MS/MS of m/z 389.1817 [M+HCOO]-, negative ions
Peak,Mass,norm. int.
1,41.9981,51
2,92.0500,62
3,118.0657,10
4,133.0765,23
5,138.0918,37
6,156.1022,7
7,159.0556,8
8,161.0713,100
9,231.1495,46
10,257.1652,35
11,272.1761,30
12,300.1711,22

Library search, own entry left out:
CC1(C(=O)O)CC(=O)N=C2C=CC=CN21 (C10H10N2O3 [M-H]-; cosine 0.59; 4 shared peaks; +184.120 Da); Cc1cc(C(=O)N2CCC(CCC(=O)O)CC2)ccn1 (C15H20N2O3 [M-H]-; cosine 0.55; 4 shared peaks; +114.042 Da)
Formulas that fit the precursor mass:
C15H28ClF3N2O (-2.1 ppm), C11H29N4O6P (+3.0 ppm), C14H29FO8 (-3.3 ppm), C14H20N10O (+3.9 ppm), C18H24N4O3 (-3.9 ppm); 25 CHNOPSFCl formulas within 5 ppm
Proposed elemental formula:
C18H24N4O3
Q: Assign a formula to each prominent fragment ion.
272.1761 C16H22N3O-, 257.1652 C16H21N2O-, 231.1495 C14H19N2O-, 161.0713 C9H9N2O-, 138.0918 C8H12NO-, 133.0765 C8H9N2-, 92.0500 C6H6N-, 41.9981 CNO-
Ring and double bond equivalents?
9
Give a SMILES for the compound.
CC1(c2cccc(NC(=O)CCC3CCNCC3)c2)NC(=O)NC1=O
Instrument:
Orbitrap ID-X
Collision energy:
NCE 60
